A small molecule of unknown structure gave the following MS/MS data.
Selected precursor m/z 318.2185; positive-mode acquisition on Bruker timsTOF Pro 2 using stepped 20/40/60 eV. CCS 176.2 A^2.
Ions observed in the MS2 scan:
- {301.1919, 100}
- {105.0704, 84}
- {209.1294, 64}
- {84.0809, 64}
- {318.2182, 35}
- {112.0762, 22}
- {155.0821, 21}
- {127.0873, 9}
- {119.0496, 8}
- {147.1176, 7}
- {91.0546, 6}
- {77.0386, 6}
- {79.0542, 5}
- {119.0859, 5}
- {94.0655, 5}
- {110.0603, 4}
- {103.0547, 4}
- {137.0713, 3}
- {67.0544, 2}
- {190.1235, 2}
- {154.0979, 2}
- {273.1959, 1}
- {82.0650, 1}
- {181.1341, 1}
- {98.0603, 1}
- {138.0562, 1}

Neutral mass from [M+H]+: 318.2185 - 1.0073 = 317.2112 Da.
13 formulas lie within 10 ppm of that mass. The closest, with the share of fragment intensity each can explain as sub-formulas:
C11H27N9S +0.7 ppm, 87%
C18H27N3O2 +2.8 ppm, 100%
C11H24FN9O +7.7 ppm, 77%
Peak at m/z 127.0873: consistent with C6H11N2O+ from C18H27N3O2, impossible for C11H27N9S.
Since C18H27N3O2 explains more fragment intensity than any rival, it was chosen (+2.8 ppm, RDBE 7).
Breaking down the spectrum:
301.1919 C18H25N2O2+, loss of ammonia (H3N)
209.1294 C11H17N2O2+, loss of C7H11N
155.0821 C7H11N2O2+, loss of C11H17N
147.1176 C11H15+, loss of C7H13N3O2
127.0873 C6H11N2O+, loss of C12H17NO
112.0762 C6H10NO+, loss of C12H18N2O
91.0546 C7H7+, loss of C11H21N3O2
84.0809 C5H10N+, loss of C13H18N2O2; tetrahydropyridinium (piperidine type)
77.0386 C6H5+, loss of C12H23N3O2; phenyl
Structural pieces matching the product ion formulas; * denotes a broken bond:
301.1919 *C(=O)N1CCCC(C(=O)NCC(C)(C)c2ccccc2C)C1
209.1294 *C(=O)N1CCCC(C(=O)NCC(*)(C)C)C1
155.0821 *C(=O)C1CCCN(C(N)=O)C1
147.1176 *CC(C)(C)c1ccccc1C
Identification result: N3-[2-methyl-2-(2-methylphenyl)propyl]piperidine-1,3-dicarboxamide (C18H27N3O2) with SMILES Cc1ccccc1C(C)(C)CNC(=O)C1CCCN(C(N)=O)C1.
